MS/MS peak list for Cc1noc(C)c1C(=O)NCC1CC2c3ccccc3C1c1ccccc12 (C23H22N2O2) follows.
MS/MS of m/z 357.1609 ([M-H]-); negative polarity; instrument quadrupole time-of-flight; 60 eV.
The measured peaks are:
over 30%: 96.046. 5 to 30%: 179.085 138.043 81.022 69.036 65.998. up to 5%: 94.030.
